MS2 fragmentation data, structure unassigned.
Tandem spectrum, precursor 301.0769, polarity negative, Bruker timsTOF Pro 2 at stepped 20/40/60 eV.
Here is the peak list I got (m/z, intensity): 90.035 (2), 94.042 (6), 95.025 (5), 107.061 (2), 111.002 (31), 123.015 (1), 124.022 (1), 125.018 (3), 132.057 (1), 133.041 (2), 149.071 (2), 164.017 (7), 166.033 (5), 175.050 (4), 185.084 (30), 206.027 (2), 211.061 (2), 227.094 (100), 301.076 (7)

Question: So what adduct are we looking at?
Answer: [M-H]-
Question: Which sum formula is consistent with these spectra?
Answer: C14H14N4O2S
Question: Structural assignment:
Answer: CC(=O)Nc1cccc(NC(=O)CSc2ncccn2)c1
